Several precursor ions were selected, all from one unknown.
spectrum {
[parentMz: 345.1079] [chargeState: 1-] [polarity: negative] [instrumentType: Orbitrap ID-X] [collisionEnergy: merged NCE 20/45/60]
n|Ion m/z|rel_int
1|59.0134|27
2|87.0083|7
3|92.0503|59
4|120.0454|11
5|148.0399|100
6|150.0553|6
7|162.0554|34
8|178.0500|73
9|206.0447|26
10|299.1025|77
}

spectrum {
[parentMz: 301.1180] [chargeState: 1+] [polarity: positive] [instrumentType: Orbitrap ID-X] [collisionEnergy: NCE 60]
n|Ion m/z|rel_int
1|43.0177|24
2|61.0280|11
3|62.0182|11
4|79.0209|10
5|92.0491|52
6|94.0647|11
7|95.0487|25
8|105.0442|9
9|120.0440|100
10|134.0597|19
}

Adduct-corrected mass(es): 300.1097 from 345.1079 as [M+HCOO]-; 300.1107 from 301.1180 as [M+H]+.
Formula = C16H16N2O4
Fragments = from the [M+HCOO]- precursor, 299.1025 C16H15N2O4-, 178.0500 C9H8NO3-, 162.0554 C9H8NO2-, 148.0399 C8H6NO2-, 92.0503 C6H6N-
Smiles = O=C(Nc1ccccc1)C(O)C(O)C(=O)Nc1ccccc1
